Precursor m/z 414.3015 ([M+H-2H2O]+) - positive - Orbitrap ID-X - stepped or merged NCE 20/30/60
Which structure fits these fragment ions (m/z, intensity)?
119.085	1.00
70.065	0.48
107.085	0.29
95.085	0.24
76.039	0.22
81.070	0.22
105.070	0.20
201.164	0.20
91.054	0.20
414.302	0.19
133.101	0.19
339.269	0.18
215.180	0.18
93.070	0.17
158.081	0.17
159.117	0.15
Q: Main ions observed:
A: 119.085 C9H11+, 107.085 C8H11+, 95.085 C7H11+, 76.039 C2H6NO2+, 70.065 C4H8N+
Q: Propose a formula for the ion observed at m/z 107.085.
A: C8H11+
Q: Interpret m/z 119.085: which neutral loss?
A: C17H29NO3
Q: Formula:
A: C26H43NO5
Q: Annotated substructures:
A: carboxylic acid; amide; alcohol; steroid-type tetracycle
Q: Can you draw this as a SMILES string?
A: CC(CCC(=O)NCC(=O)O)C1CCC2C3C(O)CC4CC(O)CCC4(C)C3CCC12C
